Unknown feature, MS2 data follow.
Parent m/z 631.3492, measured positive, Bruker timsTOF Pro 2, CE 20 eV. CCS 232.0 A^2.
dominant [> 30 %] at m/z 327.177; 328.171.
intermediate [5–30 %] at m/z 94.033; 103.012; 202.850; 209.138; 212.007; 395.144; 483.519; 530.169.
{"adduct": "[2M+Na]+", "formula": "C17H24N2O3", "groups": "methoxy, urea, benzene ring, morpholine", "name": "3-cyclopropyl-N-[(3-methoxy-4-methylphenyl)methyl]morpholine-4-carboxamide", "smiles": "COc1cc(CNC(=O)N2CCOCC2C2CC2)ccc1C"}
